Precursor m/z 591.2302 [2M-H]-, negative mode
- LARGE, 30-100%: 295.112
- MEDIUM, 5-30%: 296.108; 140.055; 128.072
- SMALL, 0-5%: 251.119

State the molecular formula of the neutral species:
C14H20N2O3S
What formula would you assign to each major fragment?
295.112 C14H19N2O3S-; 140.055 C7H10NS-; 128.072 C6H10NO2-
What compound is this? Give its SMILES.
Cc1nc(CCCC(=O)N2CCCC(C(=O)O)C2)cs1
Instrument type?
Bruker timsTOF Pro 2
CE:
20/40/60 eV combined
CCS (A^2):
238.4
